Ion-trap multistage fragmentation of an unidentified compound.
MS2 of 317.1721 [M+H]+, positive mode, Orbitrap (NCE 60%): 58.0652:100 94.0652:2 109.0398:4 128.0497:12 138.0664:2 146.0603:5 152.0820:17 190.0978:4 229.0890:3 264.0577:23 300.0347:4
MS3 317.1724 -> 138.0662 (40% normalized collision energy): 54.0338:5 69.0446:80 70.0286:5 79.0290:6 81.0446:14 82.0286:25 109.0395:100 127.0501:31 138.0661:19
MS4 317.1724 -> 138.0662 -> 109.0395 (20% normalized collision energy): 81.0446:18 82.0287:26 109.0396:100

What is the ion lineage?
C15H21N6O2+ -(C9H13N3O)-> C6H8N3O+ -(CH3N)-> C5H5N2O+
FORMULA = C15H20N6O2
SMILES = COc1ccnc(N2CC3CN(Cc4nc(C)no4)CC3C2)n1
